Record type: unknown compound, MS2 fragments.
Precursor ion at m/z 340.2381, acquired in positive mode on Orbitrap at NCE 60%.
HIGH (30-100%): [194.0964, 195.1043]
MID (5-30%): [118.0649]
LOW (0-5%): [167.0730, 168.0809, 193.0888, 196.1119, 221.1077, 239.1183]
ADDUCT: [M+H]+
FORMULA: C21H29N3O
GROUPS: amide, tertiary amine, benzene ring, pyridine
NAME: disopyramide
SMILES: CC(C)N(CCC(C(N)=O)(c1ccccc1)c1ccccn1)C(C)C
